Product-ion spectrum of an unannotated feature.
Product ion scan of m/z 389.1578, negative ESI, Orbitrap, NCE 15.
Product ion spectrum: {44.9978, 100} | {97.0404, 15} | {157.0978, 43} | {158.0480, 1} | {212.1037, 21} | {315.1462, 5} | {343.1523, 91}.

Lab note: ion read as [M+HCOO]-, so M = 389.1578 - 44.9982 = 344.1596 Da.
For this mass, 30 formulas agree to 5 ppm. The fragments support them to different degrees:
C16H20N6O3 -0.3 ppm, 100%
C14H22F2N6S +0.4 ppm, 100%
C11H21ClN10O +2.2 ppm, 100%
Equal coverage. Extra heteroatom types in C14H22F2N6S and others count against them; C16H20N6O3 stands (-0.3 ppm, RDBE 10).
So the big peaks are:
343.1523 C16H19N6O3-, loss of formic acid from the adduct (CH2O2)
157.0978 C7H13N2O2-, loss of C10H8N4O3
Pretty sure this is COCC(=O)N1CCN(C(=O)Cn2nnnc2-c2ccccc2)CC1 - formula checks out as C16H20N6O3.
